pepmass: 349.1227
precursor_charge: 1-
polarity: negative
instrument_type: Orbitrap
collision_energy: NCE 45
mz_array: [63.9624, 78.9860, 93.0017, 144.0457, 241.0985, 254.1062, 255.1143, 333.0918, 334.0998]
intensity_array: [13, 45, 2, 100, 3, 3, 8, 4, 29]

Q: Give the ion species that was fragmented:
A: [M-H]-
Q: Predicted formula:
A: C17H22N2O4S
Q: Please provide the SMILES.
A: COc1ccc2[nH]cc(CC(=O)N3CCC(CS(C)(=O)=O)C3)c2c1
